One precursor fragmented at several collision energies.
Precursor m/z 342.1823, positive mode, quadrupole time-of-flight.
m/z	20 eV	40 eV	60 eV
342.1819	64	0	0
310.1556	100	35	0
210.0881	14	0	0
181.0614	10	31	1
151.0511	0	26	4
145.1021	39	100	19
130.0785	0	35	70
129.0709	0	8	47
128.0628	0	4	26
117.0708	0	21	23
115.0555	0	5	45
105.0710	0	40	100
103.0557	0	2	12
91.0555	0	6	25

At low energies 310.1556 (C18H20N3O2+) dominates the spectrum; 105.0710 (C8H9+) does so at high energies.
1. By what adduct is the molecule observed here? [M+H]+
2. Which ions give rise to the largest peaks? 310.1556 C18H20N3O2+, 210.0881 C9H12N3O3+, 181.0614 C8H9N2O3+, 151.0511 C7H7N2O2+, 145.1021 C11H13+, 130.0785 C10H10+, 129.0709 C10H9+, 128.0628 C10H8+
3. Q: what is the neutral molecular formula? C19H23N3O3
4. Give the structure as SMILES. COCCn1nc(C(=O)N2CCCC2c2cccc(C)c2)ccc1=O
